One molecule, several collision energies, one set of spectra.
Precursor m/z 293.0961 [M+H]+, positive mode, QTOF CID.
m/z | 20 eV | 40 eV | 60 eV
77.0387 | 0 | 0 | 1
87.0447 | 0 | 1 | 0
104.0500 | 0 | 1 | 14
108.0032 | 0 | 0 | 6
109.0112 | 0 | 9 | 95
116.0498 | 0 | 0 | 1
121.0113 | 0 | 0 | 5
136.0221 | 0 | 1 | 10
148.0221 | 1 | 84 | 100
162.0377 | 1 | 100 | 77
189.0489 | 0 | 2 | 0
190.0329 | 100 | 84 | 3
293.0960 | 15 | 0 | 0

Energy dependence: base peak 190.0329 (C10H8NOS+) at low CE -> 148.0221 (C8H6NS+) at high CE.
For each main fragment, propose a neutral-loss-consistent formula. 190.0329 C10H8NOS+, 162.0377 C9H8NS+, 148.0221 C8H6NS+, 136.0221 C7H6NS+. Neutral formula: C14H16N2O3S. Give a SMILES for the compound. O=C(O)CCCNC(=O)CCc1nc2ccccc2s1.
